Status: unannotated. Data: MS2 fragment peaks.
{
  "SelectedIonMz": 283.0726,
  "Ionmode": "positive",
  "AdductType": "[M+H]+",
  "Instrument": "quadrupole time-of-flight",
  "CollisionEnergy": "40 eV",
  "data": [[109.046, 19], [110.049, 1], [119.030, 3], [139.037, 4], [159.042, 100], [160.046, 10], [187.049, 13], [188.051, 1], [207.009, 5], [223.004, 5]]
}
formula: C10H13F3N2O2S
smiles: Cc1ccc(S(=O)(=O)NCCN)cc1C(F)(F)F
